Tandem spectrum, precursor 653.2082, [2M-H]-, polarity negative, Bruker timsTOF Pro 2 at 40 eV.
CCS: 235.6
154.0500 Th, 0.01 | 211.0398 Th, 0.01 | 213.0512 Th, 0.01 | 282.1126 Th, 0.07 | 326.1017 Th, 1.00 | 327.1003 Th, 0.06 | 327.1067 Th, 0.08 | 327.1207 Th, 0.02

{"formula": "C16H16F3NO3", "smiles": "O=C(O)C1CCCN1C(=O)C1CC1c1ccccc1C(F)(F)F"}
